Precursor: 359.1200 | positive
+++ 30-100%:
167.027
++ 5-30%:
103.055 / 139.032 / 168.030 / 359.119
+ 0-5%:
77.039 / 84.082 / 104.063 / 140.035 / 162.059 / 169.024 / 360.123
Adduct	[M+H]+
Candidate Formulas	C17H18F4N2S (+0.1 ppm), C19H16F2N2O3 (-0.5 ppm), C16H23ClN2O3S (+2.6 ppm); 102 CHNOPSFCl formulas within 10 ppm
Formula	C16H23ClN2O3S
Fragments	103.055 C8H7+; 84.082 C5H10N+
Smiles	Cc1cc(Cl)c(C(=O)N(C)C2CCN(S(C)(=O)=O)CC2)cc1C
Instrument	Bruker timsTOF Pro 2
Collision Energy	20/40/60 eV combined
Ccs	184.7
